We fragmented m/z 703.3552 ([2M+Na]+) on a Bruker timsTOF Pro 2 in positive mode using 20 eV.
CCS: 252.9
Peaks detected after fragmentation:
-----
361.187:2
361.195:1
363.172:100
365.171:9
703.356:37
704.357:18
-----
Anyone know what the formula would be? C17H28N2O3S
